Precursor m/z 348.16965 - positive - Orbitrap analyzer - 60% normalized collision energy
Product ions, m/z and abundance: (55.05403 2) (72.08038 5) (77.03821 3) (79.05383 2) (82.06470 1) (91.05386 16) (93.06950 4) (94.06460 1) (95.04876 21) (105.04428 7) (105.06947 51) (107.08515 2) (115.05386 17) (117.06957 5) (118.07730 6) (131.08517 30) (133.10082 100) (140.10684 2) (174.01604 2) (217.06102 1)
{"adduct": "[M+H]+", "formula": "C21H21N3O2", "smiles": "Cc1cc(C)cc(C(C)NC(=O)c2ccc(=O)n(-c3ccccc3)n2)c1"}
